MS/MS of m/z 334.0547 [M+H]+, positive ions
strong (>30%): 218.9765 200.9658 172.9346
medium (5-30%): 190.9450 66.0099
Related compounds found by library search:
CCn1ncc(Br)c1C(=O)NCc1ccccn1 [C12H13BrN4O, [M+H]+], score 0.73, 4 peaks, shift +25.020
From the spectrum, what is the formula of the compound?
C15H16BrN3O
Exercise: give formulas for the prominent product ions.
200.9658 C6H6BrN2O+; 172.9346 C4H2BrN2O+
Q: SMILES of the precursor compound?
CCn1cc(Br)c(C(=O)Nc2ccc3c(c2)CCC3)n1
Which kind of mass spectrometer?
Orbitrap ID-X
Energy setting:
NCE 60%
